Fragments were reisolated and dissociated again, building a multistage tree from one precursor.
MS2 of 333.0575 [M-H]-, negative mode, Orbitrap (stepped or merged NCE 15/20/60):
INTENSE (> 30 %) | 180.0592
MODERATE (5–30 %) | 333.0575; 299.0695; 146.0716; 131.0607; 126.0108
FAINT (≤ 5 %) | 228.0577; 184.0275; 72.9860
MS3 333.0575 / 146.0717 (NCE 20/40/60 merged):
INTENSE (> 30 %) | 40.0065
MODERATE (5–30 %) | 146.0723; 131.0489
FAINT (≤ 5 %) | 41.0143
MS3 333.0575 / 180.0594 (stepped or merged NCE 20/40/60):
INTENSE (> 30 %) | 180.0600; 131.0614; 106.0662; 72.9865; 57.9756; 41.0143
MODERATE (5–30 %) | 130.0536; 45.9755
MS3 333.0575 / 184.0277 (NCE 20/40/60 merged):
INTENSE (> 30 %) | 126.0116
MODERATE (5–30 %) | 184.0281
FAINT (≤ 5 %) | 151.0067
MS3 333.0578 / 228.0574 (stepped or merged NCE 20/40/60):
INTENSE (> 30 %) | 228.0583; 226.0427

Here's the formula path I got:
C15H14ClN4OS-, minus C7H4ClNO gives C8H10N3S-
C15H14ClN4OS-, minus C8H7NS gives C7H7ClN3O-
- So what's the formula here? C15H15ClN4OS
- Elucidated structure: Cc1ccc(NC(=S)NNC(=O)Nc2ccc(Cl)cc2)cc1
- Identified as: N-(4-chlorophenyl)-2-(4-toluidinocarbothioyl)hydrazinecarboxamide
